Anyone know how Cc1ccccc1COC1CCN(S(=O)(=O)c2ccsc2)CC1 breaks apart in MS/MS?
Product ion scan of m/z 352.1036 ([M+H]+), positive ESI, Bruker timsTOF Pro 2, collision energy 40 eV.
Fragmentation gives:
68.0496 29
77.0388 44
79.0543 63
82.0653 132
82.9952 37
84.0808 285
100.0760 152
103.0548 44
104.0619 49
105.0702 999
146.9571 119
160.9731 45
251.0196 27
CCS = 176.6
